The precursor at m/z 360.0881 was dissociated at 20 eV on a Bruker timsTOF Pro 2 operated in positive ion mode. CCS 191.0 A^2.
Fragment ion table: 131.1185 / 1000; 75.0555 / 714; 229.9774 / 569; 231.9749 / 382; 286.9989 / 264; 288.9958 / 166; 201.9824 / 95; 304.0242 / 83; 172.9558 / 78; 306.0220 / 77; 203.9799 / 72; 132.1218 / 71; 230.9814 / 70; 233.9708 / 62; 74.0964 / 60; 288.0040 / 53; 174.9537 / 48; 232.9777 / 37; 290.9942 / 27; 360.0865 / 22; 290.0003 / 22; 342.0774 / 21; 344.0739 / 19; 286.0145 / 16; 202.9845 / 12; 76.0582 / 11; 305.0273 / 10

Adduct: [M+H]+
Neutral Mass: 359.0803
Formula: C15H19Cl2N3O3
Groups: amide; benzene ring; aryl chloride
Smiles: CC(C)(C)NC(=O)CNC(=O)CNC(=O)c1ccc(Cl)c(Cl)c1
Name: N-tert-butyl-2-{2-[(3,4-dichlorophenyl)formamido]acetamido}acetamide
